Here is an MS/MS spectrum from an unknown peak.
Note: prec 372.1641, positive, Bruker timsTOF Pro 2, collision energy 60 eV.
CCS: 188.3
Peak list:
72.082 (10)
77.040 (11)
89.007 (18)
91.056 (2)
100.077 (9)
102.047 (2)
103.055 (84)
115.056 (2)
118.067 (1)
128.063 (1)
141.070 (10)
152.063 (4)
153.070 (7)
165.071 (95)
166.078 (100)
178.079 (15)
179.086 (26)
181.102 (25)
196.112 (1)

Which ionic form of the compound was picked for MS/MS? [M+H]+. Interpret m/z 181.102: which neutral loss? C7H13NO3S. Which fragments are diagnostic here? 77.040 = phenyl. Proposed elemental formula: C21H25NO3S. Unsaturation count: 10. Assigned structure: CC(C)(C(=O)NCC(c1ccccc1)c1ccccc1)S(=O)(=O)C1CC1. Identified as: 2-(cyclopropanesulfonyl)-N-(2,2-diphenylethyl)-2-methylpropanamide.
